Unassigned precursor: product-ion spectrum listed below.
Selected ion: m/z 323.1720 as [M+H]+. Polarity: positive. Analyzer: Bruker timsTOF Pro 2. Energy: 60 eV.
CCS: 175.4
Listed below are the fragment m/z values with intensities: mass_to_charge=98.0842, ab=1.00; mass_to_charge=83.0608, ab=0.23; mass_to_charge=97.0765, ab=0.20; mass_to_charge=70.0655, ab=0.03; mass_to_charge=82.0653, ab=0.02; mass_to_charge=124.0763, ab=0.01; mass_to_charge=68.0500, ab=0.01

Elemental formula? C15H22N4O4
SMILES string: O=C(O)C1(N2CCN(Cc3nc(C4CC4)no3)CC2)CCOC1
